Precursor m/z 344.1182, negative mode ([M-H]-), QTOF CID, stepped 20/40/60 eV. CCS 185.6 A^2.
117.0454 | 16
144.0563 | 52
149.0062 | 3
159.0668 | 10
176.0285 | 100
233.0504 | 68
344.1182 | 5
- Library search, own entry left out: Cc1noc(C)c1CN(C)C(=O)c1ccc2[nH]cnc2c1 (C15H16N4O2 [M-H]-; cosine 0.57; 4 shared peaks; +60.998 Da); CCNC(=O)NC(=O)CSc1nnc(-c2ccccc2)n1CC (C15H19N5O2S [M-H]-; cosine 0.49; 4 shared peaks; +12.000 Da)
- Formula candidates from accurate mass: C16H19N5O2S (-1.4 ppm), C8H21ClFN9OS (-2.2 ppm), C8H18ClF2N9O2 (+4.3 ppm), C21H16FN3O (-6.6 ppm); 66 CHNOPSFCl formulas within 10 ppm
- What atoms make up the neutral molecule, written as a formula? C16H19N5O2S
- What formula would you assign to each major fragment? 233.0504 C10H9N4OS-; 176.0285 C8H6N3S-
- Write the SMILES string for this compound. N(C(=O)NC(=O)CSc1nncn1-c1ccccc1)C1CCCC1
- State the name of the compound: 1-cyclopentyl-3-{2-[(4-phenyl-4H-1,2,4-triazol-3-yl)sulfanyl]acetyl}urea
